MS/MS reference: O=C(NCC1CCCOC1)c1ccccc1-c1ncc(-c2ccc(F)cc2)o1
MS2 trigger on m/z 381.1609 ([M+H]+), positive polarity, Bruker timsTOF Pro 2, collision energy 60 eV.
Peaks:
76.0311	15	C6H4+
77.0388	15	C6H5+
104.0263	100
105.0339	42	C7H5O+
123.0243	5
130.0291	3	C8H4NO+
132.0228	3	C8H3FN+
134.0407	3	C8H5FN+
162.0353	2	C9H5FNO+
183.0611	15
190.0654	4	C14H8N+
211.0558	10
218.0603	4	C15H8NO+
238.0674	4	C15H9FNO+
239.0503	8
266.0616	14	C16H9FNO2+
